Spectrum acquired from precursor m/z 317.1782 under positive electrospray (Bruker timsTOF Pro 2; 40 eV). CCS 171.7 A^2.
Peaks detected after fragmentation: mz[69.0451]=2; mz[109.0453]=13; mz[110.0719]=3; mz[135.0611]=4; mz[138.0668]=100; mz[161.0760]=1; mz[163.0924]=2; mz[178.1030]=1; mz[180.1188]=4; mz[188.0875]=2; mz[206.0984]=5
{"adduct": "[M+H]+", "formula": "C17H21FN4O", "smiles": "Cc1cc(NC(=O)N2CCCC2Cc2ccc(F)cc2)n(C)n1"}
